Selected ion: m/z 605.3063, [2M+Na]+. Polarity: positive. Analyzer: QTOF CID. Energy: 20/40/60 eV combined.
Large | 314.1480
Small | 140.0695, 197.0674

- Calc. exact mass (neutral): 291.1583
- Which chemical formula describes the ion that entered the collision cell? C30H42N6NaO6+
- Annotated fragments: 314.1480 C15H21N3NaO3+
- Assignment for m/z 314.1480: C15H21N3NaO3+
- Neutral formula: C15H21N3O3
- Calculate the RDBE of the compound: 7
- What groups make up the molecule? alcohol; methoxy; urea; pyridine; pyrrolidine
- Structural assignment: COC1CN(C(=O)Nc2ccc(C3CCC3)cn2)CC1O
